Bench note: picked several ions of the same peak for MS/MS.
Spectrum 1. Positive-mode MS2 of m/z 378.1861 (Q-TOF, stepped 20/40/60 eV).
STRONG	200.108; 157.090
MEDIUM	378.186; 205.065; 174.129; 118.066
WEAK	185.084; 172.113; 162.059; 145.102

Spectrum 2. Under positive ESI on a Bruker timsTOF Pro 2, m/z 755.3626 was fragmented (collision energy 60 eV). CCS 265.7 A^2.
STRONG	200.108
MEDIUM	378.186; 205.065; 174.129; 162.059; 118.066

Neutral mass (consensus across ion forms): 377.1788 from 378.1861 as [M+H]+, 377.1777 from 755.3626 as [2M+H]+
Composition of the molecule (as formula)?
C19H27N3O3S
Label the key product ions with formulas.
from the [M+H]+ precursor, 200.108 C13H14NO+, 174.129 C12H16N+, 162.059 C6H12NO2S+, 157.090 C11H11N+, 118.066 C8H8N+
Q: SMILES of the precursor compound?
CC(C)(C)c1ccc2cc(C(=O)NC3CCCN(S(C)(=O)=O)C3)[nH]c2c1
Identify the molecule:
6-tert-butyl-N-(1-methanesulfonylpiperidin-3-yl)-1H-indole-2-carboxamide
